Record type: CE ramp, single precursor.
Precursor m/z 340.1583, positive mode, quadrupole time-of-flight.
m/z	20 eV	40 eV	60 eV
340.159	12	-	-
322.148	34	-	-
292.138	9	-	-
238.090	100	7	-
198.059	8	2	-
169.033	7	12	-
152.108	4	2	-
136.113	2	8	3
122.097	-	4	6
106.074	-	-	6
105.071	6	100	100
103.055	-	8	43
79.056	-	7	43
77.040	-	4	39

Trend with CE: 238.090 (C12H16NO2S+) dominant early, 105.071 (C8H9+) dominant late.
Which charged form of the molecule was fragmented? [M+H]+
Which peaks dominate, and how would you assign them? 322.148 C17H24NO3S+; 238.090 C12H16NO2S+; 169.033 C8H9O2S+; 105.071 C8H9+; 103.055 C8H7+; 79.056 C6H7+; 77.040 C6H5+
What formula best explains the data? C17H25NO4S
Any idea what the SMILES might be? CCc1ccccc1S(=O)(=O)N1CCCC1C1COCCC1O
Name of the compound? 3-[1-(2-ethylbenzenesulfonyl)pyrrolidin-2-yl]oxan-4-ol
